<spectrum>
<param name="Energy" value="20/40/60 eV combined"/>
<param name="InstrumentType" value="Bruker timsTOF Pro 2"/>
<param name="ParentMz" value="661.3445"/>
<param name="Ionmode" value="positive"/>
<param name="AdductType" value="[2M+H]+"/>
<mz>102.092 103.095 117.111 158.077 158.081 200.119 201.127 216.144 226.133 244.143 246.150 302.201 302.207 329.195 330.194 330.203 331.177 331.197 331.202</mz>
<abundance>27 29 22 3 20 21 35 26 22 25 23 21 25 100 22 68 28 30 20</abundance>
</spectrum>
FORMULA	C17H22N4O3
FRAGMENTS	331.177 C17H23N4O3+, 244.143 C14H18N3O+, 200.119 C12H14N3+
GROUPS	amide; methoxy; benzene ring; pyrazole
SMILES	COCCn1cc(C(=O)Nc2cc(C(=O)N(C)C)ccc2C)cn1
NAME	N-[5-(dimethylcarbamoyl)-2-methylphenyl]-1-(2-methoxyethyl)-1H-pyrazole-4-carboxamide
